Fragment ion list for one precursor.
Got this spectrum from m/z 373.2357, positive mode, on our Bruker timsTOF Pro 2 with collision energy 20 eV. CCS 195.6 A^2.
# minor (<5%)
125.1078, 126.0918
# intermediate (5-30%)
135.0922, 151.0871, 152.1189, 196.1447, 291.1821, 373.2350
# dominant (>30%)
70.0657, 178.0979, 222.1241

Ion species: [M+H]+
For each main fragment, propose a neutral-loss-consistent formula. 222.1241 C11H16N3O2+, 178.0979 C9H12N3O+, 70.0657 C4H8N+
What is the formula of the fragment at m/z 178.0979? C9H12N3O+
Indicative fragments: 70.0657 = pyrrolinium (proline/pyrrolidine immonium)
Determine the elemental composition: C19H28N6O2
What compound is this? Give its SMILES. CC(NC(=O)N1CCCC1c1cnn(C)c1)c1nc(C2CCCCC2)no1
